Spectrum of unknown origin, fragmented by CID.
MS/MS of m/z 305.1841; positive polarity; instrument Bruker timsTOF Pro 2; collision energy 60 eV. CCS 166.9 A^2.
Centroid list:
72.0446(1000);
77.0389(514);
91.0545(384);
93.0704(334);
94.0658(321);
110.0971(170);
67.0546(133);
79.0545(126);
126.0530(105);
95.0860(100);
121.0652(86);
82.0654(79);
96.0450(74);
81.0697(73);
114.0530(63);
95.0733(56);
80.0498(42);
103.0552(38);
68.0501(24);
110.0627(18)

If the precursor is [M+H]+, then M = 305.1841 - 1.0073 = 304.1768 Da.
Taking C15H23F3N2O from the 16 candidates at 10 ppm (+1.9 ppm error, RDBE 4).
Major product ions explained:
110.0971 C7H12N+, loss of C8H12F3NO
93.0704 C7H9+, loss of C8H15F3N2O
91.0545 C7H7+, loss of C8H17F3N2O
79.0545 C6H7+, loss of C9H17F3N2O
77.0389 C6H5+, loss of C9H19F3N2O
72.0446 C3H6NO+, loss of C12H18F3N
67.0546 C5H7+, loss of C10H17F3N2O
The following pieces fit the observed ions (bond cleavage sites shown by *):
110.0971 *C1C2CCC(C2)C1N
93.0704 *C1C2CCC(C2)C1*
91.0545 *C1C2CCC(C2)C1*
67.0546 *C1CCC(*)C1
ID: NC1C2CCC(C2)C1C(=O)N(CCC(F)(F)F)CC1CC1  FORMULA: C15H23F3N2O
